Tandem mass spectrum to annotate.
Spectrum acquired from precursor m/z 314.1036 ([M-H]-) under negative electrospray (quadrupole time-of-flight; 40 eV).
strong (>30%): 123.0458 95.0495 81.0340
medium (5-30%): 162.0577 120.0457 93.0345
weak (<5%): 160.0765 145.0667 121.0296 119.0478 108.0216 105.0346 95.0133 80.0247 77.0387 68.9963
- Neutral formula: C17H17NO5
- SMILES: Cc1ccc(C2COCCN2C(=O)c2ccc(C(=O)O)cc2)o1
- Structure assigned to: 4-[3-(5-methylfuran-2-yl)morpholine-4-carbonyl]benzoic acid
